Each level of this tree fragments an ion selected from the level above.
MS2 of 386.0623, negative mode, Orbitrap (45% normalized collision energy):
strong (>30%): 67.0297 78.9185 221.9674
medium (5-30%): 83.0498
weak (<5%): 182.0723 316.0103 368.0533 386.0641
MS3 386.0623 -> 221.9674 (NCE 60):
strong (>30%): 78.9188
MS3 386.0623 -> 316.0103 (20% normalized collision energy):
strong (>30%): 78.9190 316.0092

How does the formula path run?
C17H17BrN5O- -(C9H12N2O)-> C8H5BrN3-
PRECURSOR_TYPE: [M-H]-. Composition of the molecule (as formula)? C17H18BrN5O. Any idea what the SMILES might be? c1(Br)cncc2c(NC3CC(Cn4ccnc4)CC3O)nccc12.
